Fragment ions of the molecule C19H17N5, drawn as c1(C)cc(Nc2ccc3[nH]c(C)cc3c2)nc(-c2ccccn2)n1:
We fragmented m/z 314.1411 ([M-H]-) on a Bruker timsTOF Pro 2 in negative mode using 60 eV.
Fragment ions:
- major (above 30% of base peak): 154.0532 [C10H6N2-]	155.0608 [C10H7N2-]	168.0568 [C10H6N3-]	169.0645 [C10H7N3-]	283.0865 [C17H9N5-]	297.1021	298.1108 [C18H12N5-]
- moderate (5-30%): 81.0465	106.0402 [C5H4N3-]	129.0579 [C9H7N-]	141.0448 [C9H5N2-]	144.0684 [C9H8N2-]	167.0606	169.0767	185.0820 [C10H9N4-]	194.0707	195.0804	310.1098	311.1172	312.1261
CCS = 189.1
